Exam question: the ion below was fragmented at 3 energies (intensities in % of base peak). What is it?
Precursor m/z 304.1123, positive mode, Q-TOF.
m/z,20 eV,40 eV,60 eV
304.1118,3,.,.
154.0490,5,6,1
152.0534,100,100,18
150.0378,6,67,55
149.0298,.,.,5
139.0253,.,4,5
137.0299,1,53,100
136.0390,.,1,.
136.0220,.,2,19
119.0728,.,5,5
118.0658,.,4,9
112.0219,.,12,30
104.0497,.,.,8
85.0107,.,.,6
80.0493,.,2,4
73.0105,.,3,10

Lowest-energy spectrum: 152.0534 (C8H10NS+) on top. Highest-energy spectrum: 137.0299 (C7H7NS+) on top.
Which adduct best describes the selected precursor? [M+H]+
Fragment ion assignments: 152.0534 C8H10NS+; 150.0378 C8H8NS+; 137.0299 C7H7NS+; 136.0220 C7H6NS+; 112.0219 C5H6NS+
Elemental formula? C15H17N3O2S
Output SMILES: Cc1cnc(C(NC(=O)c2cc(C3CC3)on2)C2CC2)s1
